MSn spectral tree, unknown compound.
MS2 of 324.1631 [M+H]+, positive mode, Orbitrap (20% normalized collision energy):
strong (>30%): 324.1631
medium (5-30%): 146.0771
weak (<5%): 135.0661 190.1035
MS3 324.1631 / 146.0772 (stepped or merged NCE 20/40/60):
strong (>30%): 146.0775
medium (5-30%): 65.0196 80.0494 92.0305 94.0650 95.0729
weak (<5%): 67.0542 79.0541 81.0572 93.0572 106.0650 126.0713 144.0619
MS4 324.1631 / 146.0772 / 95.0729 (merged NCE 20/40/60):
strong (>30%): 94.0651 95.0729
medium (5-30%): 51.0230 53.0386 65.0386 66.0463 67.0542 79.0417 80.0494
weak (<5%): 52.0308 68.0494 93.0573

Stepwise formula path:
C15H20F2N5O+, minus C8H10N4O gives C7H10F2N+, minus CHF2 gives C6H9N+
State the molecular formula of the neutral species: C15H19F2N5O
Best-matching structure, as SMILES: Cc1cncnc1-c1noc(CC2CCN(CC(F)F)CC2)n1
